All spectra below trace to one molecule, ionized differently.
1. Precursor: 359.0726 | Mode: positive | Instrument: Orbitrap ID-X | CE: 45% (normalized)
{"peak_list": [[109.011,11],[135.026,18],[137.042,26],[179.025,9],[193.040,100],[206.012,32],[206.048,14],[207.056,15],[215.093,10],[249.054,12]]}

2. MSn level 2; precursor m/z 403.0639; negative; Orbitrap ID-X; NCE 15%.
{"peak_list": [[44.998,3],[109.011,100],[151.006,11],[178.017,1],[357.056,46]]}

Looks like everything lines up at 358.0653 from 359.0726 as [M+H]+, 358.0657 from 403.0639 as [M+HCOO]- neutral.
- Provide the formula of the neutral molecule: C17H15ClN4OS
- Assign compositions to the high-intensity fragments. from the [M+H]+ precursor, 249.054 C11H10ClN4O+, 206.012 C9H5ClN3O+, 137.042 C8H9S+, 135.026 C8H7S+, 109.011 C6H5S+
- Give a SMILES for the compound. n1cn(-c2ccc(Cl)c(C(=O)NCCSc3ccccc3)c2)cn1
